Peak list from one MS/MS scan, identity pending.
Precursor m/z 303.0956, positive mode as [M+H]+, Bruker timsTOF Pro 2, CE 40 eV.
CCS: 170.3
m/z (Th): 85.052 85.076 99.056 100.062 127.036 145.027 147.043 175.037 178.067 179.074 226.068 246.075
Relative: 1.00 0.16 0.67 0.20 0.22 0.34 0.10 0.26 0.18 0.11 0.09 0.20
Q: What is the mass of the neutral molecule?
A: 302.0878
Q: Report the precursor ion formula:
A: C13H14F3N2O3+
Q: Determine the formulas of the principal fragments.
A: 175.037 C8H6F3O+; 145.027 C7H4F3+; 127.036 C7H5F2+; 99.056 C4H7N2O+; 85.052 C4H7NO+
Q: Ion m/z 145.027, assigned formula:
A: C7H4F3+
Q: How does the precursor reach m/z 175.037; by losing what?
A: C5H8N2O2
Q: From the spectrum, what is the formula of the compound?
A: C13H13F3N2O3
Q: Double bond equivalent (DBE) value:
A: 7
Q: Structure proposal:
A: O=C1CN(C(=O)COc2cccc(C(F)(F)F)c2)CCN1
